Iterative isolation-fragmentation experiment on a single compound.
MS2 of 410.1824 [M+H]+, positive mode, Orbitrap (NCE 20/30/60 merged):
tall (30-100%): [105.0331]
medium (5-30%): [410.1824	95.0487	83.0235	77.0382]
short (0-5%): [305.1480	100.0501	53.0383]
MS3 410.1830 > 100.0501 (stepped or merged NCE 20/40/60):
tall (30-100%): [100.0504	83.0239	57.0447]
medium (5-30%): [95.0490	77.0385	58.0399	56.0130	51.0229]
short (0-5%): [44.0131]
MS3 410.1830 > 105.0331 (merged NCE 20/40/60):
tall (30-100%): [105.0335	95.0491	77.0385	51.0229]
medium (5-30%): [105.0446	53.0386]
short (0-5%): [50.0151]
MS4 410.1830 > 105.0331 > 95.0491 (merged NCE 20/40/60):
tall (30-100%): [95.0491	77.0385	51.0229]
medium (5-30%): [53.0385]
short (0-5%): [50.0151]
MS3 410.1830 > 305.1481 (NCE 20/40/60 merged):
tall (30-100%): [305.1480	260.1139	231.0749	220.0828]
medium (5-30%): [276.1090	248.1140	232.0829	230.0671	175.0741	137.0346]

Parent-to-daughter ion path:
C21H24N5O4+ -(C14H19N5O3)-> C7H5O+
formula: C21H23N5O4
smiles: c1(C)n[nH]c(=O)nc1Nc1cc(OCC)c(NC(=O)c2ccccc2)cc1OCC
